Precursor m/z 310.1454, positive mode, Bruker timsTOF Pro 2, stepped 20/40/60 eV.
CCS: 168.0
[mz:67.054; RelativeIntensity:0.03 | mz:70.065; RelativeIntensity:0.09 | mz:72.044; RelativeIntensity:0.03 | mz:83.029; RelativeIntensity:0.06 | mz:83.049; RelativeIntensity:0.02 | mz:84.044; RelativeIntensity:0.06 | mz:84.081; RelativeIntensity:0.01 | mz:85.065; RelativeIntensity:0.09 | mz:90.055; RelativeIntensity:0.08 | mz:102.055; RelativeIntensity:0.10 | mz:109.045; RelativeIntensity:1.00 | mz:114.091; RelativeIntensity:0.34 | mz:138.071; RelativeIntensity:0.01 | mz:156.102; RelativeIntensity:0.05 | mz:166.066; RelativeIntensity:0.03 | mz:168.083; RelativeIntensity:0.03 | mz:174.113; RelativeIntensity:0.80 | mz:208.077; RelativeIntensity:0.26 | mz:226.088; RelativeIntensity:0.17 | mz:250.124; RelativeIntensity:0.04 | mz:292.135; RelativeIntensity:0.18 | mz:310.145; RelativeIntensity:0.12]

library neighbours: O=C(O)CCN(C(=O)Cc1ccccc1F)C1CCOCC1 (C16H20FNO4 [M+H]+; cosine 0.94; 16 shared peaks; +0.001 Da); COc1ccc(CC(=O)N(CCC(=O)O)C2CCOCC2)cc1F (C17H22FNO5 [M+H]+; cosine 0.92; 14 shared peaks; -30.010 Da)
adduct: [M+H]+
neutral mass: 309.1376
candidate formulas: C9H20FN7O2S (-0.6 ppm), C16H20FNO4 (+1.6 ppm), C14H22F3NOS (+2.3 ppm), C11H21ClFN5O2 (+4.3 ppm), C14H19F4NO2 (+9.5 ppm); 30 CHNOPSFCl formulas within 10 ppm
formula: C16H20FNO4
fragments: 292.135 C16H19FNO3+; 208.077 C11H11FNO2+; 174.113 C8H16NO3+; 114.091 C6H12NO+; 109.045 C7H6F+
smiles: O=C(O)CCN(C(=O)Cc1ccc(F)cc1)C1CCOCC1
